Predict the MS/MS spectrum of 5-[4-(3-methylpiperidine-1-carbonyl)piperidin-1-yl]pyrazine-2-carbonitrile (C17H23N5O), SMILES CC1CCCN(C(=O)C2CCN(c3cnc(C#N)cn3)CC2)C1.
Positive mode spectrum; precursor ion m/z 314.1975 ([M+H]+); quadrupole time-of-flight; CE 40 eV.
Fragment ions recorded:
strong (>30%): 100.1124 133.0512 159.0668 187.0982
medium (5-30%): 185.0825 194.1549 197.0830 215.0929
weak (<5%): 83.0865 104.0248 106.0404 121.0514 123.0442 131.0357 145.0515 171.0678
Collision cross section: 180.4
